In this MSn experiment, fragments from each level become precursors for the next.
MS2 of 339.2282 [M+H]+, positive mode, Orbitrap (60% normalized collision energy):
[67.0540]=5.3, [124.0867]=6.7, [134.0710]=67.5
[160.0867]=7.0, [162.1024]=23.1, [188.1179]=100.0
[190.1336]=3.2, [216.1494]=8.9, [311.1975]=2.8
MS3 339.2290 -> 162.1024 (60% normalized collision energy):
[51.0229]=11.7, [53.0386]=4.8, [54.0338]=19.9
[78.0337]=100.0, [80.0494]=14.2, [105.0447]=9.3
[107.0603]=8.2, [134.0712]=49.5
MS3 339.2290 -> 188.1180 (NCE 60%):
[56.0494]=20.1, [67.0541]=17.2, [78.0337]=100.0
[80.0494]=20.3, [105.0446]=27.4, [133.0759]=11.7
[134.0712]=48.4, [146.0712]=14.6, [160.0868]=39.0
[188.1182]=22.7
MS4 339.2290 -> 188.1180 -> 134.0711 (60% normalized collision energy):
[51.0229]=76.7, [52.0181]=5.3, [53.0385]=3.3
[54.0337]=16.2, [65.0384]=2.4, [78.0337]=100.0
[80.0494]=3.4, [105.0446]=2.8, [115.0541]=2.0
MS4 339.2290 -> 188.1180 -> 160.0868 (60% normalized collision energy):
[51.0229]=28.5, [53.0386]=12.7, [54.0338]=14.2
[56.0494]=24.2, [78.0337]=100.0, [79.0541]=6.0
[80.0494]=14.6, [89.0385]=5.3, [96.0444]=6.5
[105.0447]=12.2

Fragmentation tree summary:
C19H27N6+ -(C10H15N3)-> C9H12N3+
C19H27N6+ -(C8H13N3)-> C11H14N3+ -(C4H6)-> C7H8N3+
C19H27N6+ -(C8H13N3)-> C11H14N3+ -(C2H4)-> C9H10N3+
1. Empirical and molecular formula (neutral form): C19H26N6
2. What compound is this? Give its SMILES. n1cnc(C2CCC2)cc1N1CCCC(N(C)c2ncc(C)cn2)C1
